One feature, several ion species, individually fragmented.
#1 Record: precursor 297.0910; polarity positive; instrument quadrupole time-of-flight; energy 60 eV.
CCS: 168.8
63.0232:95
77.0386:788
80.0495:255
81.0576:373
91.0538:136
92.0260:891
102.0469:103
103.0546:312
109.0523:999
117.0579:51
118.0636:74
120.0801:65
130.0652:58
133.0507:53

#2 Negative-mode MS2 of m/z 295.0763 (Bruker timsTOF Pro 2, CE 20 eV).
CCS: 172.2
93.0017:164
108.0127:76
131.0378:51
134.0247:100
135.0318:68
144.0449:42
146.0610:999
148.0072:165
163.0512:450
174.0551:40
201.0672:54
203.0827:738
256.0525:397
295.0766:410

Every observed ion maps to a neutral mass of 296.0837 from 297.0910 as [M+H]+; 296.0836 from 295.0763 as [M-H]-.
formula	C13H16N2O4S
fragments	from the [M+H]+ precursor, 109.0523 C6H7NO+, 103.0546 C8H7+, 92.0260 C6H4O+, 81.0576 C5H7N+, 77.0386 C6H5+
smiles	C#CCOc1cccc(NC(=O)CNS(=O)(=O)CC)c1
